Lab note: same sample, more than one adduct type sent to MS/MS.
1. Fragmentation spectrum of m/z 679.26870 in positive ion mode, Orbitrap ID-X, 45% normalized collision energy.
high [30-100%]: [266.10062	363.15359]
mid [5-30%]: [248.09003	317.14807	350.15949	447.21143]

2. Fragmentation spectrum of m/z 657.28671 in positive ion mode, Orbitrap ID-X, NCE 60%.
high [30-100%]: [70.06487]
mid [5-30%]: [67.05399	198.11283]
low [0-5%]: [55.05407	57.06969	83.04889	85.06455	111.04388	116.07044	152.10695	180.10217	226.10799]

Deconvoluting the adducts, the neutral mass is 656.2795 from 679.26870 as [M+Na]+, 656.2794 from 657.28671 as [M+H]+.
1. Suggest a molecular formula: C30H44N2O14
2. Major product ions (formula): from the [M+H]+ precursor, 198.11283 C10H16NO3+; 180.10217 C10H14NO2+; 85.06455 C5H9O+; 70.06487 C4H8N+; 67.05399 C5H7+
3. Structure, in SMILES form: O=C(OCOC(=O)C1CCCN1C(=O)CCCCC(=O)N1CCCC1C(=O)OCOC(=O)OC1CCOCC1)OC1CCOCC1
4. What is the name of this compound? amyloid P-IN-1
